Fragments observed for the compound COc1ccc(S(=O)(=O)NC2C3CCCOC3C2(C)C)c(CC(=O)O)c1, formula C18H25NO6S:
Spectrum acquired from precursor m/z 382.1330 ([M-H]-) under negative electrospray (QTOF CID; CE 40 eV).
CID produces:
strong (>30%): 185.0276 [C8H9O3S-] 338.1424 [C17H24NO4S-]
medium (5-30%): 121.0653 [C8H9O-] 122.0357 [C7H6O2-] 170.0043 [C7H6O3S-] 200.0391 [C8H10NO3S-] 210.0214 [C9H8NO3S-] 254.0849 [C12H16NO3S-]
